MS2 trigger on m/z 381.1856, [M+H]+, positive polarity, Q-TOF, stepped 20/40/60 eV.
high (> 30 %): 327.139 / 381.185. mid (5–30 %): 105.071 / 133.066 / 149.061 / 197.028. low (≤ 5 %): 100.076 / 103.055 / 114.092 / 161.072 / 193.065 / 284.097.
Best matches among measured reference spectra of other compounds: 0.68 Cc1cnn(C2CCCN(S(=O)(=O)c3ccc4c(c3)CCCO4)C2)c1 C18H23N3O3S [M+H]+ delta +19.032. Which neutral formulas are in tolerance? C19H28N2O4S (+3.5 ppm), C19H28F4OS (-3.6 ppm), C18H31Cl2FN2O (-3.7 ppm); 80 CHNOPSFCl formulas within 10 ppm. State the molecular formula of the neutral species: C19H28N2O4S. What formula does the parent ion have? C19H29N2O4S+. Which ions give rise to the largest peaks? 327.139 C15H23N2O4S+; 197.028 C9H9O3S+; 133.066 C9H9O+; 105.071 C8H9+; 100.076 C5H10NO+. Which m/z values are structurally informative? 100.076 = methylene-morpholinium. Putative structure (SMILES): CN1CCOC(CN(CC2CC2)S(=O)(=O)c2ccc3c(c2)CCCO3)C1.
